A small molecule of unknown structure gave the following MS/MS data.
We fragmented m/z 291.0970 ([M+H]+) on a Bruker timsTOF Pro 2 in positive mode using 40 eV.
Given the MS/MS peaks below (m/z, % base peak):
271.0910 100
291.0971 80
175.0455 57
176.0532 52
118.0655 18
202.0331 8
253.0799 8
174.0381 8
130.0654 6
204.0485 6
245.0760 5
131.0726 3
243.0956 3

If [M+H]+ is correct, the neutral compound is 291.0970 - 1.0073 = 290.0897 Da.
The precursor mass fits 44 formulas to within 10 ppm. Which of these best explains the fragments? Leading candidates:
C7H17ClF2N6S +1.8 ppm, 71%
C9H14F4N2O4 +2.6 ppm, 87%
C15H15FN2OS +2.8 ppm, 99%
Consensus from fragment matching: C15H15FN2OS (+2.8 ppm error, RDBE 9).
Interpretation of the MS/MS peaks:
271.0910 C15H15N2OS+, loss of hydrogen fluoride (FH)
253.0799 C15H13N2S+, loss of FH3O
202.0331 C11H8NOS+, loss of C4H8FN
176.0532 C10H10NS+, loss of C5H6FNO
175.0455 C10H9NS+, loss of C5H7FNO
Fragment-to-structure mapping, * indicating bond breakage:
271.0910 *C1CCN(C(=O)c2ccc(-c3ccncc3C)s2)C1
202.0331 *C(=O)c1ccc(-c2ccncc2C)s1
176.0532 *c1ccc(-c2ccncc2C)s1
175.0455 *c1ccc(-c2ccncc2C)s1
Candidate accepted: Cc1cnccc1-c1ccc(C(=O)N2CCC(F)C2)s1, C15H15FN2OS.
